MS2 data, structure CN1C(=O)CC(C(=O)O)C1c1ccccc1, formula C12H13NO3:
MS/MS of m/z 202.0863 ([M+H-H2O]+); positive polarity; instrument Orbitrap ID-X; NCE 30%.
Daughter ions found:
Strong [above 30% of base peak] | 58.028 [C2H4NO+]	117.069 [C9H9+]	143.049 [C10H7O+]
Medium [5-30%] | 115.054 [C9H7+]	120.081 [C8H10N+]	174.091 [C11H12NO+]
